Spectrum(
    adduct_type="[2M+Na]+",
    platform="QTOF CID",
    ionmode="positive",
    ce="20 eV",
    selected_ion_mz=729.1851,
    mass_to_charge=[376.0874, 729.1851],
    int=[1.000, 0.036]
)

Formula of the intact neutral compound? C19H13F2N3O2.
